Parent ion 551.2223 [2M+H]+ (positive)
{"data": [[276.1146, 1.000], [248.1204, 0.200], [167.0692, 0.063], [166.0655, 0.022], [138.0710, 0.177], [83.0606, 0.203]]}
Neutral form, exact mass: 275.1070
Predicted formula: C14H14FN3O2
Assign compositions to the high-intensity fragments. 276.1146 C14H15FN3O2+; 138.0710 C8H9FN+; 83.0606 C4H7N2+
Putative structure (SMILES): N#CCCC1NC(=O)C(Cc2cccc(F)c2)NC1=O
MS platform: Bruker timsTOF Pro 2
Energy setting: 20/40/60 eV combined
Collision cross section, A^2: 220.9
